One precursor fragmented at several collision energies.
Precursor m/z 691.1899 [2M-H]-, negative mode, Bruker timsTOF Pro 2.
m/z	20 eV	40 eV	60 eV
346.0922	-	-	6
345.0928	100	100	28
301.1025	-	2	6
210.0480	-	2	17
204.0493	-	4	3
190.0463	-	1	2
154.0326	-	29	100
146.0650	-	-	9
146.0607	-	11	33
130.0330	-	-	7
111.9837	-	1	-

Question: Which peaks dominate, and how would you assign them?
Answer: 154.0326 C7H8NOS-, 146.0607 C9H8NO-
Question: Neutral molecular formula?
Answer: C17H18N2O4S
Question: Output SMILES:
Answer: O=C(NC(Cc1ccccc1)C(=O)O)c1cnc(C2CCCO2)s1
